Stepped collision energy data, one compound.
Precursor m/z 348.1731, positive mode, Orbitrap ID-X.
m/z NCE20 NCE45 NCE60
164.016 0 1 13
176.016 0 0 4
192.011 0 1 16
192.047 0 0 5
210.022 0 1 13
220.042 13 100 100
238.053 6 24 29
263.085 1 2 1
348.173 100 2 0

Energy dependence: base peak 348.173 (C18H26N3O2S+) at low CE -> 220.042 (C11H10NO2S+) at high CE.
1. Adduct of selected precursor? [M+H]+
2. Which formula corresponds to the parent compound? C18H25N3O2S
3. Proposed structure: CCn1ccc2sc(C)c(C(=O)N3CCN(C(C)C)CC3)c2c1=O
4. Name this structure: 5-ETHYL-2-METHYL-3-[4-(PROPAN-2-YL)PIPERAZINE-1-CARBONYL]-4H,5H-THIENO[3,2-C]PYRIDIN-4-ONE
